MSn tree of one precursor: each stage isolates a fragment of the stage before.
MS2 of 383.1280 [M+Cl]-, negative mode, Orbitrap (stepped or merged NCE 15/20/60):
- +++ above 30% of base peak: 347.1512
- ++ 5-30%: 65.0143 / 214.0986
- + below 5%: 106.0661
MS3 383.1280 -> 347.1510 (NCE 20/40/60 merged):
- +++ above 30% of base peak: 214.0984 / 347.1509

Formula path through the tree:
C20H20ClN4O2- -(ClH)-> C20H19N4O2-
Candidate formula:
C20H20N4O2
Tentative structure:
Cc1ccccc1NC(=O)c1cc(C(=O)Nc2ccccc2C)n(C)n1
